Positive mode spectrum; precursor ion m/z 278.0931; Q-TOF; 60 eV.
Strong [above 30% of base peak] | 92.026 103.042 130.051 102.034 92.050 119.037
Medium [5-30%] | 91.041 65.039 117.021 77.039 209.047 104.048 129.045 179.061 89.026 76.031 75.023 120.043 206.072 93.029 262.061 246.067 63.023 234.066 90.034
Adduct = [M+H]+
Formula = C16H11N3O2
Fragments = 130.051 C8H6N2+; 119.037 C7H5NO+; 103.042 C7H5N+; 102.034 C7H4N+; 92.050 C6H6N+
Smiles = COc1cc(C#N)ccc1Oc1ncnc2ccccc12
Name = 3-methoxy-4-(quinazolin-4-yloxy)benzonitrile
